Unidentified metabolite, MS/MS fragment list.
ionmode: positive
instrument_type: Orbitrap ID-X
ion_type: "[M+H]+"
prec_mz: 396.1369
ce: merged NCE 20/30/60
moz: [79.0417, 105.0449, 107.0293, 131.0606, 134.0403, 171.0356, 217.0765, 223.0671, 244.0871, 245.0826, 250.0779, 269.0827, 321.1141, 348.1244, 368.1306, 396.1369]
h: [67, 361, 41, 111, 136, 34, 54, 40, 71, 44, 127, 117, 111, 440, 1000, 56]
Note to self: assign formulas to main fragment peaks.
250.0779 C15H9FN3+; 217.0765 C15H9N2+; 171.0356 C10H4FN2+
Which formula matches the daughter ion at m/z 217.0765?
C15H9N2+
Molecular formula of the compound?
C22H14FN7
Functional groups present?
benzene ring, pyridine, pyrimidine, aryl fluoride
Elucidated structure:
Fc1ccccc1-c1nc(-c2cccnc2)ncc1-c1nnnn1-c1ccccc1
